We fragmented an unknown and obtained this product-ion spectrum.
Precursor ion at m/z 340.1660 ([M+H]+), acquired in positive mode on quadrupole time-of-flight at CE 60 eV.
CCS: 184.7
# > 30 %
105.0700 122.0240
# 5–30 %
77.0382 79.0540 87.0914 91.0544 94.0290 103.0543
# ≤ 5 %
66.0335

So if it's [M+H]+, the molecule itself is 340.1660 - 1.0073 = 339.1587 Da.
For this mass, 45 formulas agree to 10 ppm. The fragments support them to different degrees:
C12H21N9OS -0.7 ppm, 100%
C19H21N3O3 +1.3 ppm, 100%
C16H22FN3O4 -2.1 ppm, 100%
C14H22ClN7O +3.8 ppm, 100%
C13H22N7O2P +4.3 ppm, 100%
Parsimony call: C19H21N3O3 (+1.3 ppm, RDBE 11) beats C12H21N9OS, which covers the fragments equally but needs more heteroatom kinds.
The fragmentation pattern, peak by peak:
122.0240 C6H4NO2+, loss of C13H18N2O
105.0700 C8H9+, loss of C11H13N3O3
94.0290 C5H4NO+, loss of C14H18N2O2
91.0544 C7H7+, loss of C12H15N3O3; benzyl/tropylium
87.0914 C4H11N2+, loss of C15H11NO3
Bond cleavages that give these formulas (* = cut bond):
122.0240 *C(=O)c1ccc(=O)[nH]c1
105.0700 *Cc1ccccc1C
94.0290 *c1ccc(=O)[nH]c1
91.0544 *c1ccccc1C
The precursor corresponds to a C19H21N3O3 species with structure Cc1ccccc1CC(=O)N1CCN(C(=O)c2ccc(=O)[nH]c2)CC1.
